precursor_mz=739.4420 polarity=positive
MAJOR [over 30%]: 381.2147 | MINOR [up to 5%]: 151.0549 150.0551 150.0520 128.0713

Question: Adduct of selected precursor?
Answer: [2M+Na]+
Question: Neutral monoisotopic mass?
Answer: 358.2256
Question: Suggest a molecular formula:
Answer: C21H30N2O3
Question: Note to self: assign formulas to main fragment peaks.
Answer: 381.2147 C21H30N2NaO3+, 150.0551 C8H8NO2+
Question: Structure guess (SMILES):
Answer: Cc1ccc(CCC2CCN(C(=O)CN3CCC(C(=O)O)C3)CC2)cc1
Question: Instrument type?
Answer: Bruker timsTOF Pro 2
Question: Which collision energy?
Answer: 60 eV
Question: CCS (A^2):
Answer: 283.2
